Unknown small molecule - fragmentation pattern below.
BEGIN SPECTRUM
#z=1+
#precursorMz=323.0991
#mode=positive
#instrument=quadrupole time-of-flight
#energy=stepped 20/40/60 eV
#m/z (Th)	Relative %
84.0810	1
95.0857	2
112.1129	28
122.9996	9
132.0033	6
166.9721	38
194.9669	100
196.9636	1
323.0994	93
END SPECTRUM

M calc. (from [M+H]+): 323.0991 - 1.0073 = 322.0918 Da
How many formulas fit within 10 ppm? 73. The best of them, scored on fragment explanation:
C11H16F2N4O3S +2.2 ppm, 99%
C16H19ClN2OS +3.6 ppm, 99%
C15H19N2O2PS +4.2 ppm, 99%
Same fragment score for C16H19ClN2OS and C11H16F2N4O3S; reported formula C16H19ClN2OS (error +3.6 ppm, RDBE 8).
What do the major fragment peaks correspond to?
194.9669 C9H4ClOS+, loss of C7H16N2
166.9721 C8H4ClS+, loss of C8H16N2O
132.0033 C8H4S+, loss of C8H16ClN2O
112.1129 C7H14N+, loss of C9H6ClNOS
Observed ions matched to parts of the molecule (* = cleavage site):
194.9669 *C(=O)c1sc2ccccc2c1Cl
166.9721 *c1sc2ccccc2c1Cl
132.0033 *c1sc2ccccc2c1*
112.1129 *CCC1CCCNC1
Final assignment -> 3-chloro-N-[2-(piperidin-3-yl)ethyl]-1-benzothiophene-2-carboxamide, C16H19ClN2OS, O=C(NCCC1CCCNC1)c1sc2ccccc2c1Cl
